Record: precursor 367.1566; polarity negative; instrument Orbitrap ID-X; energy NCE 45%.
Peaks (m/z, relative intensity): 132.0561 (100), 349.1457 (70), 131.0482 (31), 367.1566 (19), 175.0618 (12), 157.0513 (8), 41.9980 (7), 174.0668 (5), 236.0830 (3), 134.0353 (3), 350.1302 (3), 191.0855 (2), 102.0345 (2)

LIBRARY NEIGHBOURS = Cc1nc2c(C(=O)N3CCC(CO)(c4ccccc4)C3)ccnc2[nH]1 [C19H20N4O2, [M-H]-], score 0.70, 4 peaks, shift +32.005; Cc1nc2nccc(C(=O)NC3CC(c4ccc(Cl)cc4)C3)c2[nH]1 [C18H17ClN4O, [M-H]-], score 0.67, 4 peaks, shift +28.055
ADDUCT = [M-H]-
CANDIDATE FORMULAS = C23H20N4O (+0.4 ppm), C13H26F2N6S2 (+2.8 ppm), C11H23F2N8O2P (-3.0 ppm), C14H26ClFN4O4 (+3.3 ppm); 38 CHNOPSFCl formulas within 5 ppm
FORMULA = C23H20N4O
PRECURSOR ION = C23H19N4O-
SMILES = Cc1nc2nccc(C(=O)N3CCc4ccccc4C3c3ccccc3)c2[nH]1
